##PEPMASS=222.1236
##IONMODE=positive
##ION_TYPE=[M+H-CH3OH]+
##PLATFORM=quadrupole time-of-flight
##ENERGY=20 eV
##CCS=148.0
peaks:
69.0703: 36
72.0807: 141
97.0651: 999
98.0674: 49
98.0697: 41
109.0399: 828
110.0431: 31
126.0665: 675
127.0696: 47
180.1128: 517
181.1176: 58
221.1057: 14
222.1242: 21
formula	C12H19N3O3
groups	ester, amide, methoxy, pyrazole
smiles	CCC(C)(CC(=O)OC)NC(=O)c1cc(C)n[nH]1
